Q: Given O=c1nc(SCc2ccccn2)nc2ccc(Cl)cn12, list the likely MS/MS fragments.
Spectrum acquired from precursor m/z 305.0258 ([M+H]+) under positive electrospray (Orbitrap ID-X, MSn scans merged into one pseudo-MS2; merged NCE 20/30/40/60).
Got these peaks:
80.049:11[C5H6N+] 110.060:49 120.044:14 122.006:14[C6H4NS+] 124.021:100[C6H6NS+] 130.005:10 158.978:34 185.989:55[C6H5ClN3S+] 262.020:77 277.031:15[C12H10ClN4S+] 287.999:11[C13H7ClN3OS+] 305.026:92[C13H10ClN4OS+]
